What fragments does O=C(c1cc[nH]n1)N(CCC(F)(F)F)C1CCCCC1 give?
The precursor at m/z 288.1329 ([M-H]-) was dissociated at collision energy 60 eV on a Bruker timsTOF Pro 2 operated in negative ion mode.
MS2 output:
dominant (>30%): 67.0309	144.0210. intermediate (5-30%): 65.0164	76.0185	92.0274	94.0164 [C4H2N2O-]	103.0301	164.0271 [C7H3FN3O-]. minor (<5%): 65.0148 [C3HN2-]	92.0246 [C4H2N3-]	149.0507	192.1133 [C10H14N3O-].
